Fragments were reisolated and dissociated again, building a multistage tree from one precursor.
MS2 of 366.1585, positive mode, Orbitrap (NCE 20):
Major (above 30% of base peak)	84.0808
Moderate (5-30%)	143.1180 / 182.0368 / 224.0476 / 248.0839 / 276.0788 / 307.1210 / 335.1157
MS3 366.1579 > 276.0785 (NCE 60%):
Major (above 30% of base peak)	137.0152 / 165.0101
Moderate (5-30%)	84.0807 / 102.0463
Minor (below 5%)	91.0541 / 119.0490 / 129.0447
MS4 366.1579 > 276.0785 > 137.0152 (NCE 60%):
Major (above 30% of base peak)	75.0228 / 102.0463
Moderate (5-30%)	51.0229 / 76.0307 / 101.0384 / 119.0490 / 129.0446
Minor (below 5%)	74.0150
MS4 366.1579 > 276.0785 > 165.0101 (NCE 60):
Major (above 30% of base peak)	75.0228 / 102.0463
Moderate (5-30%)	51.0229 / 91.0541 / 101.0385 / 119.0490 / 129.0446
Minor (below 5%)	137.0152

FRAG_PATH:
C18H25ClN3O3+ -(C3H10N2O)-> C15H15ClNO2+ -(C7H9NO2)-> C8H6Cl+
C18H25ClN3O3+ -(C3H10N2O)-> C15H15ClNO2+ -(C6H9NO)-> C9H6ClO+
{"adduct": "[M+H]+", "formula": "C18H24ClN3O3", "smiles": "CNC(=O)C1(NC(=O)CC(NC(C)=O)c2ccc(Cl)cc2)CCCC1"}
